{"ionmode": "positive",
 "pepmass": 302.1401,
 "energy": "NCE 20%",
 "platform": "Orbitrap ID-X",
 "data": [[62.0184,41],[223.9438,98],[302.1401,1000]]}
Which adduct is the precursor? [M+H]+. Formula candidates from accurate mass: C18H15N5 (+0.3 ppm), C10H25ClN3O3P (+2.1 ppm), C11H21F2NO6 (-2.9 ppm), C9H24ClN5O2S (-3.7 ppm), C17H19NO4 (+4.7 ppm); 16 CHNOPSFCl formulas within 5 ppm. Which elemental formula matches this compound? C18H15N5.
